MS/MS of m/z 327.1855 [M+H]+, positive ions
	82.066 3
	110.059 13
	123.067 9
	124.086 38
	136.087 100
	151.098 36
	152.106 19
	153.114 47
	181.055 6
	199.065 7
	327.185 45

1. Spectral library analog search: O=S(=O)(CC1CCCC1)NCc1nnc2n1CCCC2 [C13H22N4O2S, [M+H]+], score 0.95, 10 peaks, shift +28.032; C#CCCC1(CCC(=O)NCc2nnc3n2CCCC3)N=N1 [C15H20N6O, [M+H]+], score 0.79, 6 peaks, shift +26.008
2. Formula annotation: C15H26N4O2S
3. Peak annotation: 153.114 C7H13N4+; 136.087 C7H10N3+; 124.086 C6H10N3+
4. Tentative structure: O=S(=O)(CCC1CCCCC1)NCc1nnc2n1CCCC2
5. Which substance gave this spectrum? 2-cyclohexyl-N-({5H,6H,7H,8H-[1,2,4]triazolo[4,3-a]pyridin-3-yl}methyl)ethane-1-sulfonamide
6. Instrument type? Bruker timsTOF Pro 2
7. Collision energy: 40 eV
8. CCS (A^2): 186.0
